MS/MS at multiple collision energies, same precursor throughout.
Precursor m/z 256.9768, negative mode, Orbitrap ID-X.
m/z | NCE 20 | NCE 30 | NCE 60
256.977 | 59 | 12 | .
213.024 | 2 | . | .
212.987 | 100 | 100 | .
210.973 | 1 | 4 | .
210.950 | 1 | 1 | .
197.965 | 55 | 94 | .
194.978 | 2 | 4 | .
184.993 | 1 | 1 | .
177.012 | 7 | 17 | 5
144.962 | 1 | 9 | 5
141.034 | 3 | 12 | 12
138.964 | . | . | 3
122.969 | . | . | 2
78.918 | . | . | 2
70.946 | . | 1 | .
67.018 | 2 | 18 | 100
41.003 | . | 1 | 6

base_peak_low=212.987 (C10H7Cl2O-); base_peak_high=67.018 (C4H3O-)
Q: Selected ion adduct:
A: [M-H]-
Q: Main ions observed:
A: 212.987 C10H7Cl2O-, 197.965 C9H4Cl2O-, 177.012 C10H6ClO-, 141.034 C10H5O-, 67.018 C4H3O-
Q: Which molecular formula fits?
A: C11H8Cl2O3
Q: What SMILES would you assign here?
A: O=C(O)C1CC1C(=O)c1ccc(Cl)c(Cl)c1
